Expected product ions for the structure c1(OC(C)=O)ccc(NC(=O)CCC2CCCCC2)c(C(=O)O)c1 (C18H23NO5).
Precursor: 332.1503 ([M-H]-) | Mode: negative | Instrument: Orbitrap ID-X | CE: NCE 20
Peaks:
332.1497 : 1.000 = C18H22NO5- / 288.1600 : 0.203 = C17H22NO3- / 194.0452 : 0.048 = C9H8NO4- / 150.0554 : 0.284 = C8H8NO2- / 137.0966 : 0.072 = C9H13O-
